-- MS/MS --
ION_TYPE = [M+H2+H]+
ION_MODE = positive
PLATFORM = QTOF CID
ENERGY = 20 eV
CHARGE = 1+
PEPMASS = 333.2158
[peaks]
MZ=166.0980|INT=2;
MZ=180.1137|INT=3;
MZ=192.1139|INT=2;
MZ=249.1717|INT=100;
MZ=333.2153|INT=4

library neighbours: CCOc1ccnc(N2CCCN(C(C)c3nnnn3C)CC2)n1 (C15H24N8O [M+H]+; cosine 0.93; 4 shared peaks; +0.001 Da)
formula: C19H26N2O3
smiles: Cc1ccc(CNC(=O)C2(C#N)CCOCC2)c(OC(C)(C)C)c1
